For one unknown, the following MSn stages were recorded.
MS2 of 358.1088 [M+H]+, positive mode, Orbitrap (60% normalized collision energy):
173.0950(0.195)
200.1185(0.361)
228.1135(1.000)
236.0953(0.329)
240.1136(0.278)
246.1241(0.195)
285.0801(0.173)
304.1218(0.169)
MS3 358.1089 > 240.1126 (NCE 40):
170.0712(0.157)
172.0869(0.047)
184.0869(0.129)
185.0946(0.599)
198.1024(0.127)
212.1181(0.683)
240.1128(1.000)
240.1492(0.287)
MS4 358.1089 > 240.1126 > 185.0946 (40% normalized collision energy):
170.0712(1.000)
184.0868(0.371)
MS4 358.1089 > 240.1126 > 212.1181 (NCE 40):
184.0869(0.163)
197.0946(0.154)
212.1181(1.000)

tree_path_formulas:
C16H22Cl2N3O2+ -(C2H8Cl2O)-> C14H14N3O+ -(C3H3O)-> C11H11N3+
C16H22Cl2N3O2+ -(C2H8Cl2O)-> C14H14N3O+ -(CO)-> C13H14N3+
Give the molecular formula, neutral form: C16H21Cl2N3O2. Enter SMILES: Cn1c(CCCC(=O)O)nc2cc(N(CCCl)CCCl)ccc21. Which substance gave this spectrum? Bendamustine.
